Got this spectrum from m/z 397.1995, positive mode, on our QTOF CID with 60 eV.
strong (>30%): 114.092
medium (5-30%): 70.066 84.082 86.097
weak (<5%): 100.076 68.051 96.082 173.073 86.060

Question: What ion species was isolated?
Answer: [M+H]+
Question: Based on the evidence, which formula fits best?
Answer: C20H24N6O3
Question: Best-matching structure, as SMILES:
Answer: Cc1noc2nc(C3CC3)cc(C(=O)Nc3cnn(CCN4CCOCC4)c3)c12
